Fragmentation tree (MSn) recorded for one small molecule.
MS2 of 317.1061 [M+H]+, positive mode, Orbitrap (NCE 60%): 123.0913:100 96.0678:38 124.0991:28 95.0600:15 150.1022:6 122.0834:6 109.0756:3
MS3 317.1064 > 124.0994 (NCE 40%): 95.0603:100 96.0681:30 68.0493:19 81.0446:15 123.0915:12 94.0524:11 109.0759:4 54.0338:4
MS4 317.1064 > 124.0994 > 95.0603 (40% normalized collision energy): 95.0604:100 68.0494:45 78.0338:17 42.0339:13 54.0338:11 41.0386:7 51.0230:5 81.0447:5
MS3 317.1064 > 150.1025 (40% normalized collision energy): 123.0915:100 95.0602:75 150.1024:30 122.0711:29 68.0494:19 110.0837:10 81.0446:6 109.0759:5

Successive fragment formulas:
C15H17N4O2S+ -(C8H5N2O2S)-> C7H12N2+ -(C2H5)-> C5H7N2+
C15H17N4O2S+ -(C7H5NO2S)-> C8H12N3+
State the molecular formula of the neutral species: C15H16N4O2S. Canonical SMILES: CCn1cnc2c1CN(S(=O)(=O)c1ccc(C#N)cc1)CC2. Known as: 4-({3-ETHYL-3H,4H,5H,6H,7H-IMIDAZO[4,5-C]PYRIDIN-5-YL}SULFONYL)BENZONITRILE.
